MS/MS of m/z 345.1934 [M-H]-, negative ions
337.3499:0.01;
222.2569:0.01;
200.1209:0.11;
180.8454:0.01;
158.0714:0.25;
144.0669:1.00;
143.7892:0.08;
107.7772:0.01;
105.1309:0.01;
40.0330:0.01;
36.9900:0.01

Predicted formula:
C18H26N4O3
Degree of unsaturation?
8
Putative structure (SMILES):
COCCC(CO)NC(=O)Nc1cc(-c2ccccc2)nn1C(C)C
Which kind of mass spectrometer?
Bruker timsTOF Pro 2
Energy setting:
20 eV
Collision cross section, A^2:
204.2
